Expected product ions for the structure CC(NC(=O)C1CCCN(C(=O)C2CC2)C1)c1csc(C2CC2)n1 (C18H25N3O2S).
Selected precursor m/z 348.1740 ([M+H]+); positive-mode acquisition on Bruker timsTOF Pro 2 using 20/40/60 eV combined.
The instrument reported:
(84.081, 11) <C5H10N+>
(85.011, 11)
(111.027, 3)
(112.076, 8) <C6H10NO+>
(124.022, 2) <C6H6NS+>
(129.103, 2) <C6H13N2O+>
(152.054, 100) <C8H10NS+>
(152.108, 3) <C9H14NO+>
(154.050, 5)
(169.080, 14) <C8H13N2S+>
(180.103, 9) <C10H14NO2+>
(195.059, 3) <C9H11N2OS+>
(197.129, 11) <C10H17N2O2+>
(348.175, 41) <C18H26N3O2S+>
